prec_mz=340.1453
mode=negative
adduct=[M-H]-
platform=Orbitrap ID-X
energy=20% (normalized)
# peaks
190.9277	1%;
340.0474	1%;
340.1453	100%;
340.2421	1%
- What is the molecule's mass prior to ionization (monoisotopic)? 341.1528
- Anyone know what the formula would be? C22H19N3O
- How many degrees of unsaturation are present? 15
